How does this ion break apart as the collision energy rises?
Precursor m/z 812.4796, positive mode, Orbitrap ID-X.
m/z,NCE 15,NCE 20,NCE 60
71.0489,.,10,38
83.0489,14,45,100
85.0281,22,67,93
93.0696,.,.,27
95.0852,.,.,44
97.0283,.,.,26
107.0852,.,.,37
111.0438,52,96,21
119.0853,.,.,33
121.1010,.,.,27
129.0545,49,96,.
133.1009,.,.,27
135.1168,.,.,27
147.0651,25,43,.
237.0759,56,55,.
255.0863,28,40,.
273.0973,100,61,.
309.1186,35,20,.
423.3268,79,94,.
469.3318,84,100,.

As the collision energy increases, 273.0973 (C12H17O7+) gives way to 83.0489 (C5H7O+) as the dominant ion.
Q: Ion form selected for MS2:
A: [M+NH4]+
Q: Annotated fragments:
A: 469.3318 C30H45O4+, 423.3268 C29H43O2+, 309.1186 C12H21O9+, 273.0973 C12H17O7+, 255.0863 C12H15O6+, 237.0759 C12H13O5+, 147.0651 C6H11O4+, 135.1168 C10H15+
Q: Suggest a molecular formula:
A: C42H66O14
Q: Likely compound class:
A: Lipids and lipid-like molecules > Prenol lipids > Terpene glycosides
Q: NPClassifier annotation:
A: Terpenoids > Triterpenoids
Q: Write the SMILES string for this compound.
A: CC1CCC2(C(=O)O)CCC3(C(=O)O)C(=CCC4C5(C)CCC(OC6OC(C)C(OC7OC(CO)C(O)C(O)C7O)C(O)C6O)C(C)(C)C5CCC43C)C2C1C
Q: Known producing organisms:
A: Adina rubella
